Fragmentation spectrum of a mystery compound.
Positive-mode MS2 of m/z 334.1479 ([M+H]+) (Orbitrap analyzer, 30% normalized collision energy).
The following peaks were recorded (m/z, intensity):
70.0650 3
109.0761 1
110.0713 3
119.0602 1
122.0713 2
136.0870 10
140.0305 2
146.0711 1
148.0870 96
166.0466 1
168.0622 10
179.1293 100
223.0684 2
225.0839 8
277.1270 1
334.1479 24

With [M+H]+ as the ion type, we get M = 334.1479 - 1.0073 = 333.1406.
formula_candidates=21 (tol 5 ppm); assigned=C16H17F2N5O; error=+1.5 ppm; rdbe=10
Main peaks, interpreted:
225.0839 C11H11F2N2O+, loss of C5H7N3
179.1293 C9H15N4+, loss of C7H3F2NO
148.0870 C8H10N3+, loss of C8H8F2N2O
136.0870 C7H10N3+, loss of C9H8F2N2O
110.0713 C5H8N3+, loss of C11H10F2N2O
Bond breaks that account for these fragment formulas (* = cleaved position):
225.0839 *CC(C*)N(C)C(=O)Nc1c(F)cccc1F
179.1293 *N(C)C1CN(c2ccc(C)nn2)C1
148.0870 *C1CN(c2ccc(C)nn2)C1
136.0870 *CN(C*)c1ccc(C)nn1
Assigned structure Cc1ccc(N2CC(N(C)C(=O)Nc3c(F)cccc3F)C2)nn1; molecular formula C16H17F2N5O.
